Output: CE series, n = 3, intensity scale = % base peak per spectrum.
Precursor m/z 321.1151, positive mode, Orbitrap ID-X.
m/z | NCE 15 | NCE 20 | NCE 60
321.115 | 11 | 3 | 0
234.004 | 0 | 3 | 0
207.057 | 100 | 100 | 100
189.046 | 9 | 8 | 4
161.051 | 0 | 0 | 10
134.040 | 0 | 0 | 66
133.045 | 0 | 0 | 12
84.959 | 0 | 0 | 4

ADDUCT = [M+H]+
FORMULA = C18H13FN4O
SMILES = Cc1ccccc1-c1noc(-c2cc(-c3ccc(F)cc3)n[nH]2)n1
